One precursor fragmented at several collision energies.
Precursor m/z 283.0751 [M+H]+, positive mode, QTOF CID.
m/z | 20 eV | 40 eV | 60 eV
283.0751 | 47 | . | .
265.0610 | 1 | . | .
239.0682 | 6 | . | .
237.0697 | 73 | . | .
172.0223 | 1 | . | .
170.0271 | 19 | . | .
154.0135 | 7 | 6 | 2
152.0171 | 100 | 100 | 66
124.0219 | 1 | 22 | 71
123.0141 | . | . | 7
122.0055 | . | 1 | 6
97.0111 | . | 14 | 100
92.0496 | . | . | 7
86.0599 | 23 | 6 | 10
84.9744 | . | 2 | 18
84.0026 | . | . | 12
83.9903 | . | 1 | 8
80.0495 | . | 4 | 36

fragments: 237.0697 C11H13N2O2S+, 152.0171 C7H6NOS+, 124.0219 C6H6NS+, 86.0599 C4H8NO+
formula: C12H14N2O4S
smiles: O=C(O)C1COCCN1C(=O)c1csc(C2CC2)n1
